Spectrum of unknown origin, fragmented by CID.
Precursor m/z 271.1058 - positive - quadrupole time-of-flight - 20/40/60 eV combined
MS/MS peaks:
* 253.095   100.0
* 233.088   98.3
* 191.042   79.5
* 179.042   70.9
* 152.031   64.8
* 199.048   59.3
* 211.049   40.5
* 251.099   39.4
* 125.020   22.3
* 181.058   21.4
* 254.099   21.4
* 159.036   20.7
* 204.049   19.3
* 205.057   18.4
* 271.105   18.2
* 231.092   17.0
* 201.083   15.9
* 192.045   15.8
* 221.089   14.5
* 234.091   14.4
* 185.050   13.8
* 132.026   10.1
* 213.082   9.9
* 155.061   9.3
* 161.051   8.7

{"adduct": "[M+H]+", "neutral_mass": "270.0980", "precursor_ion": "C13H14F3N2O+", "neutral_losses": "H2O (water) to 253.095", "formula": "C13H13F3N2O", "rdbe": "7", "groups": "aniline nitrogen, nitrile, benzene ring, trifluoromethyl", "smiles": "N#Cc1ccc(C(F)(F)F)c(NCC2CCOC2)c1"}
